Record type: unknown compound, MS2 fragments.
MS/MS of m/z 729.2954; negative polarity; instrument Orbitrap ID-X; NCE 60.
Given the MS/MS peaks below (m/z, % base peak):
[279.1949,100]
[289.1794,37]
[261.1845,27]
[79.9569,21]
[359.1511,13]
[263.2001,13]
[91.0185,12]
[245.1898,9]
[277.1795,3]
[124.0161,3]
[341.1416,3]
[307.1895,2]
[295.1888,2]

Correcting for [M-H]-, the parent compound comes out at 729.2954 + 1.0073 = 730.3027 Da.
Q: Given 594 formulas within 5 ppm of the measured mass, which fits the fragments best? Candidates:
C33H52F5N2O4PS2 +0.1 ppm, 100%
C33H47N8O7PS +0.1 ppm, 100%
C34H47ClN8O6S -0.1 ppm, 100%
C32H49ClF2N8O3S2 +0.2 ppm, 100%
C35H54O12S2 -4.1 ppm, 99%
Tie-break: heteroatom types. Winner C35H54O12S2 (-4.1 ppm, RDBE 9); runner-up C33H47N8O7PS needs more element kinds.
Interpretation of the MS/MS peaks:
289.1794 C18H25O3-, loss of C17H28O9S2
279.1949 C17H27O3-, loss of C18H26O9S2
277.1795 C17H25O3-, loss of C18H28O9S2
263.2001 C17H27O2-, loss of C18H26O10S2
261.1845 C17H25O2-, loss of C18H28O10S2
245.1898 C17H25O-, loss of C18H28O11S2
124.0161 C6H4O3-, loss of C29H49O9S2
91.0185 C6H3O-, loss of C29H50O11S2
79.9569 O3S-, loss of C35H53O9S; SO3 radical anion
Bond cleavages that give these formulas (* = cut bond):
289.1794 *C(=O)c1cc(O)cc(O)c1CCCCCCCCCCC
279.1949 *CCCCCCCCCCc1c(O)cc(O)cc1C(*)=O
277.1795 *CCCCCCCCCCc1c(O)cc(O)cc1C(*)=O
263.2001 *c1cc(O)cc(O)c1CCCCCCCCCCC
Molecule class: Benzoic acids and derivatives
Our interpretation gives 11-(3,5-disulfooxyphenyl)undecan-4-yl 3,5-dihydroxy-2-undecylbenzoate (C35H54O12S2): CCCCCCCCCCCc1c(O)cc(O)cc1C(=O)OC(CCC)CCCCCCCc1cc(OS(=O)(=O)O)cc(OS(=O)(=O)O)c1
The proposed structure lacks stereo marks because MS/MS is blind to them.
